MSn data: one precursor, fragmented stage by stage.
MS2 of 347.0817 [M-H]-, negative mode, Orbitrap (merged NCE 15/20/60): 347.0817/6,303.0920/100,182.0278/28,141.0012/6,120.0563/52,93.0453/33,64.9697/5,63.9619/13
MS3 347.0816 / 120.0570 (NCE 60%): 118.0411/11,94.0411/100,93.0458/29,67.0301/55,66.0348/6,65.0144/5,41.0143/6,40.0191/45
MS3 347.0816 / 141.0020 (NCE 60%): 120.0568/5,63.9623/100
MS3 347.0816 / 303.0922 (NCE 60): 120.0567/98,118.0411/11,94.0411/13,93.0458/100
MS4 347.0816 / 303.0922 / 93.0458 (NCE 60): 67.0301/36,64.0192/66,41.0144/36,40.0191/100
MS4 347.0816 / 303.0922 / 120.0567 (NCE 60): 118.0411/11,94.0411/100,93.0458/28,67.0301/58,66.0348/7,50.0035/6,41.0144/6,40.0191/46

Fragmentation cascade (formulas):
C15H15N4O4S-, minus C9H9NO4S gives C6H6N3-
C15H15N4O4S-, minus C9H10N4O2 gives C6H5O2S-
C15H15N4O4S-, minus CO2 gives C14H15N4O2S-, minus C9H10N2O2S gives C5H5N2-
C15H15N4O4S-, minus CO2 gives C14H15N4O2S-, minus C8H9NO2S gives C6H6N3-
FORMULA: C15H16N4O4S
SMILES: O=C(O)c1ccccc1S(=O)(=O)N1CCN(c2cnccn2)CC1
